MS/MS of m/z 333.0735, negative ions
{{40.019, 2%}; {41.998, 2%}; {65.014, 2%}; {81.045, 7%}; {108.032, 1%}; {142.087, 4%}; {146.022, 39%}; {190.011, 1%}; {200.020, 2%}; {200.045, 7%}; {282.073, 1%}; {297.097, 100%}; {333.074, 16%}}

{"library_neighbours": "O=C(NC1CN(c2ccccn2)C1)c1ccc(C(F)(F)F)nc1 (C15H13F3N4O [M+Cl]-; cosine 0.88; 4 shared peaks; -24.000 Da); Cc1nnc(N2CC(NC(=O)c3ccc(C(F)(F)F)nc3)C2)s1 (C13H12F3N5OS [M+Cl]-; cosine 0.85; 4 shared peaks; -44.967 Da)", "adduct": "[M+Cl]-", "formula": "C13H13F3N4O", "fragments": "297.097 C13H12F3N4O-; 146.022 C6H3F3N-; 81.045 C4H5N2-", "neutral_losses": "ClH (hydrogen chloride) to 297.097", "smiles": "c1(C)cc(C(=O)NC(C)c2ccc(C(F)(F)F)nc2)n[nH]1", "instrument": "Orbitrap ID-X", "collision_energy": "merged NCE 15/20/60"}
